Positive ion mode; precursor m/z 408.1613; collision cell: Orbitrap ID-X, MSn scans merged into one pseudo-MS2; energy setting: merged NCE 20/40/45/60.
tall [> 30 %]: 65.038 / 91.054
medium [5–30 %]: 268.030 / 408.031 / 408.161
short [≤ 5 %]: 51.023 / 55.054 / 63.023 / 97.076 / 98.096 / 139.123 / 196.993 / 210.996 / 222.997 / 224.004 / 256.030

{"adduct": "[M+H]+", "neutral_mass": "407.1547", "formula": "C19H26ClN5OS", "fragments": "268.030 C11H11ClN3OS+; 224.004 C9H7ClN3S+; 98.096 C6H12N+; 91.054 C7H7+; 65.038 C5H5+; 63.023 C5H3+; 55.054 C4H7+; 51.023 C4H3+", "smiles": "Clc1nc(N2CCOCC2)c2sc(CN3CCN(CC4CC4)CC3)cc2n1"}
